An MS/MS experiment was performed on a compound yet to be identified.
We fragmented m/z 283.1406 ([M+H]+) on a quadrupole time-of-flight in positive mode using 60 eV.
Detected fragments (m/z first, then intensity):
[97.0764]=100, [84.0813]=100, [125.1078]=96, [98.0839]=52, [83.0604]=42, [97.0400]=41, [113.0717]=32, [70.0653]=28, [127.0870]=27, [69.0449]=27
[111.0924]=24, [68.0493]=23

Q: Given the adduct [M+H]+, what is the neutral mass? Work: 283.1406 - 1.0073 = 282.1333 Da.
Searched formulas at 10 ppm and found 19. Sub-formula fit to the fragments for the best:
C12H18N4O4 +1.8 ppm, 100%
C10H20F2N4OS +2.6 ppm, 100%
C10H15FN8O -7.0 ppm, 100%
C12H18F4N2O -7.8 ppm, 100%
Parsimony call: C12H18N4O4 (+1.8 ppm, RDBE 6) beats C10H15FN8O, which covers the fragments equally but needs more heteroatom kinds.
Formulas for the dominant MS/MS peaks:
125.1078 C7H13N2+, loss of C5H6N2O4
98.0839 C5H10N2+, loss of C7H9N2O4
97.0764 C5H9N2+, loss of C7H10N2O4
84.0813 C5H10N+, loss of C7H9N3O4
83.0604 C4H7N2+, loss of C8H12N2O4
So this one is 3-methyl-4-{2-[(3-methyl-1,2,4-oxadiazol-5-yl)methoxy]acetyl}-1,4-diazepan-2-one, C12H18N4O4, with SMILES n1c(C)noc1COCC(=O)N1CCCNC(=O)C1C.
